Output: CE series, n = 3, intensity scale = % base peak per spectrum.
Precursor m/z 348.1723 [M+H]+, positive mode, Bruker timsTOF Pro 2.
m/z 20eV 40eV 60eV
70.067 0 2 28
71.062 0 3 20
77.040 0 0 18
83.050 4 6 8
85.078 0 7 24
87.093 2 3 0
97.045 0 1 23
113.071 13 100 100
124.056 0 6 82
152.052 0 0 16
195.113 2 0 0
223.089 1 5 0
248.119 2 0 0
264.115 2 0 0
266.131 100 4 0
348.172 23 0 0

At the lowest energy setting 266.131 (C13H17FN3O2+) is the base peak; at the highest, 113.071 (C5H9N2O+) is.
FRAGMENTS	266.131 C13H17FN3O2+; 152.052 C8H7FNO+; 124.056 C7H7FN+; 113.071 C5H9N2O+; 97.045 C6H6F+; 85.078 C4H9N2+; 71.062 C3H7N2+; 70.067 C4H8N+
FORMULA	C18H22FN3O3
SMILES	Cc1ccc(F)c(NC(=O)C(=O)N2CCN(C(=O)C3CCC3)CC2)c1
